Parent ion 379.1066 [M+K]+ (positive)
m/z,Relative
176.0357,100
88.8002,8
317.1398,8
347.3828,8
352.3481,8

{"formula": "C19H20N2O4", "groups": "ester, amide, benzene ring, pyridine", "smiles": "NC(=O)c1cccc(COC(=O)c2cc3c([nH]c2=O)CCCCC3)c1", "instrument": "Bruker timsTOF Pro 2", "collision_energy": "40 eV", "ccs": "188.4"}
